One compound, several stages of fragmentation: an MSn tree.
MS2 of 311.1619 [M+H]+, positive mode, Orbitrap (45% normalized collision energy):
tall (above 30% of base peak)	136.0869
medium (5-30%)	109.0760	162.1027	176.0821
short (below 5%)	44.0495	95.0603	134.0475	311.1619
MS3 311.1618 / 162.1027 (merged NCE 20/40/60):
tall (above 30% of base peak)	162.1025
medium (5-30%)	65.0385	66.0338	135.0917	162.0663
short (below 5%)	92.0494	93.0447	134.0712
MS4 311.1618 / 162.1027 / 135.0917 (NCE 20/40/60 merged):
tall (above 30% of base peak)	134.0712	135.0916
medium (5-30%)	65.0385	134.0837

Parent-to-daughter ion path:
C16H19N6O+, minus C7H7N3O gives C9H12N3+, minus CHN gives C8H11N2+
From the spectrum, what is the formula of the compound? C16H18N6O
Candidate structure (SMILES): Cc1cncnc1N1CCN(c2cccc3[nH]c(=O)[nH]c23)CC1
